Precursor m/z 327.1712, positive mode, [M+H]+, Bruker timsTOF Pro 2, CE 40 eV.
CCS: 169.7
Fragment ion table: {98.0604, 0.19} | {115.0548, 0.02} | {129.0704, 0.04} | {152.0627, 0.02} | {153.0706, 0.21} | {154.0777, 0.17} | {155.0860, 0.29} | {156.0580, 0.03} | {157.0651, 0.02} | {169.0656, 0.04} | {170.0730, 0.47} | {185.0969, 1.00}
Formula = C19H22N2O3
Groups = amide; lactam; methoxy; benzene ring
Smiles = COc1ccc2ccccc2c1CCNC(=O)C1CCCC(=O)N1
Name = (2R)-N-[2-(2-methoxynaphthalen-1-yl)ethyl]-6-oxopiperidine-2-carboxamide
